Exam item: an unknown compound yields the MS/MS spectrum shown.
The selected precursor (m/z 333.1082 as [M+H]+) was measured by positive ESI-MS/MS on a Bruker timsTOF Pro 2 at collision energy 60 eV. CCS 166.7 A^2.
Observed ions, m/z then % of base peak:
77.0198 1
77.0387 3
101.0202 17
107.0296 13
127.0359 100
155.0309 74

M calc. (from [M+H]+): 333.1082 - 1.0073 = 332.1009 Da
Formula: C14H18F2N2O3S, +0.9 ppm, RDBE 6 (one of 81 candidates at 10 ppm).
Formulas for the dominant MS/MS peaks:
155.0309 C8H5F2O+, loss of C6H14N2O2S
127.0359 C7H5F2+, loss of C7H14N2O3S
107.0296 C7H4F+, loss of C7H15FN2O3S
Fragments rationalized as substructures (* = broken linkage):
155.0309 *C(=O)c1cc(C)c(F)cc1F
127.0359 *c1cc(C)c(F)cc1F
The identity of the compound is Cc1cc(C(=O)N2CCN(S(C)(=O)=O)C(C)C2)c(F)cc1F, formula C14H18F2N2O3S.
